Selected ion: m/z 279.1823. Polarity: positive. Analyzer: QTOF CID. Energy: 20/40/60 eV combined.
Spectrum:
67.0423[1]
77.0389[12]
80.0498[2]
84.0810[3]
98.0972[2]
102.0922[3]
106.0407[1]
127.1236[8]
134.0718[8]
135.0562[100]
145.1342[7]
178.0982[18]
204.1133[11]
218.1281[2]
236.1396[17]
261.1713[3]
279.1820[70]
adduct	[M+H]+
neutral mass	278.1743
formula	C14H22N4O2
fragments	236.1396 C12H18N3O2+, 178.0982 C9H12N3O+, 135.0562 C7H7N2O+
smiles	CC(O)CN1CCN(C(=O)c2n[nH]c3c2CCC3)CC1
